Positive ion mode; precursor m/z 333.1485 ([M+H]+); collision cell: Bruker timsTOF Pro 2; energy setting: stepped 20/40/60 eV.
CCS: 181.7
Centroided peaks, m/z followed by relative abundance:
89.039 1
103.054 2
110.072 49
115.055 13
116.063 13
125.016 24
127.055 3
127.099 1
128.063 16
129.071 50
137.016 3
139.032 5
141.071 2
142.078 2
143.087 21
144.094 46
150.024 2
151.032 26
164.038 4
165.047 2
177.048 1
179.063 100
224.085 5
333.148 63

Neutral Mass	332.1404
Fragments	179.063 C11H12Cl+; 151.032 C9H8Cl+; 144.094 C11H12+; 129.071 C10H9+; 110.072 C5H8N3+
Diagnostic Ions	125.016 = chlorobenzyl
Formula	C17H21ClN4O
Smiles	Cc1nnc(C(C)NC(=O)C2(c3cccc(Cl)c3)CC(C)C2)[nH]1
